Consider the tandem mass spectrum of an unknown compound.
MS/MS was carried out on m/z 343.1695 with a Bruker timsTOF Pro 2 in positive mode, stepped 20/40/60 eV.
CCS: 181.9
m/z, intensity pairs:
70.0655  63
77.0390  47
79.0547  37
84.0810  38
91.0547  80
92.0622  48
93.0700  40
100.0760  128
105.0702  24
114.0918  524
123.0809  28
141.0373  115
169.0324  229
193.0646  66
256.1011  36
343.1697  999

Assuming [M+H]+, what neutral mass results? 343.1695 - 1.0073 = 342.1622 Da.
10 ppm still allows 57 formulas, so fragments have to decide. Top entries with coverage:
C15H24FN4O2P +0.4 ppm, 75%
C14H20F2N6O2 +1.9 ppm, 92%
C16H26N2O4S +2.6 ppm, 100%
C14H23FN6OS -4.6 ppm, 78%
C17H19FN6O +5.2 ppm, 88%
In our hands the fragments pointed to C16H26N2O4S: +2.6 ppm, RDBE 5.
Annotated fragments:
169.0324 C8H9O2S+, loss of C8H18N2O2
141.0373 C7H9OS+, loss of C9H18N2O3
114.0918 C6H12NO+, loss of C10H15NO3S
100.0760 C5H10NO+, loss of C11H17NO3S; methylene-morpholinium
93.0700 C7H9+, loss of C9H18N2O4S
92.0622 C7H8+, loss of C9H19N2O4S
91.0547 C7H7+, loss of C9H20N2O4S
77.0390 C6H5+, loss of C10H22N2O4S; phenyl
70.0655 C4H8N+, loss of C12H19NO4S
Bond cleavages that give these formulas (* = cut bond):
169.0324 *c1cc(C)c(C)cc1S(*)(=O)=O
114.0918 *CCN1CCOCC1
100.0760 *CN1CCOCC1
The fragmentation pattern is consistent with CCOc1cc(C)c(C)cc1S(=O)(=O)NCCN1CCOCC1, formula C16H26N2O4S.
